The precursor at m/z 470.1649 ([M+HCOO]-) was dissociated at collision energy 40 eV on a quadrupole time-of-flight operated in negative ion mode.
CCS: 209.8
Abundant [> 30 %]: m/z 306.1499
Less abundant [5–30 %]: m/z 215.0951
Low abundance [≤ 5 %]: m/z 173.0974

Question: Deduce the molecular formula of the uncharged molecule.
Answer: C24H27NO4S
Question: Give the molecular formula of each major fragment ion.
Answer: 306.1499 C20H20NO2-
Question: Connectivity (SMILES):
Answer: C1CS(=O)(=O)CC1N(Cc1ccccc1)C(=O)Cc1coc2ccc(C(C)C)cc12
